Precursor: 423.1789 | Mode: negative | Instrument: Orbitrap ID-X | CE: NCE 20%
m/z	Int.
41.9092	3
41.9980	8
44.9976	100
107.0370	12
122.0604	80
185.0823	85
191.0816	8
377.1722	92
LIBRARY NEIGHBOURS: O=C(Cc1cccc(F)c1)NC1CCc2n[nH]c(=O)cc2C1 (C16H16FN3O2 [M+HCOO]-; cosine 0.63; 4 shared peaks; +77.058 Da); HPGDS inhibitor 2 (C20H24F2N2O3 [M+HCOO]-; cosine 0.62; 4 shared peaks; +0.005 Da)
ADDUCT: [M+HCOO]-
NEUTRAL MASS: 378.1804
CANDIDATE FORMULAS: C20H22N6O2 (+0.7 ppm), C12H23F5N6O2 (+1.1 ppm), C10H29ClFN8O2P (-4.4 ppm); 42 CHNOPSFCl formulas within 5 ppm
FORMULA: C20H22N6O2
PRECURSOR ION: C21H23N6O4-
SMILES: C1(c2cc(-c3cnccn3)nn2CCNC(=O)Nc2ccccc2OC)CC1
